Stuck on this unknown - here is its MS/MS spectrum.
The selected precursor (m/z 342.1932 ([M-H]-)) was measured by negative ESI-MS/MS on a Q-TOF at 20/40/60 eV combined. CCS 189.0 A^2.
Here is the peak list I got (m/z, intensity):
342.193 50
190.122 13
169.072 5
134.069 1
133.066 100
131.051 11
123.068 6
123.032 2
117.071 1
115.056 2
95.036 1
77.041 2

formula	C18H25N5O2
smiles	CCn1cnnc1CNC(=O)N1CCOC(CCc2ccccc2)C1
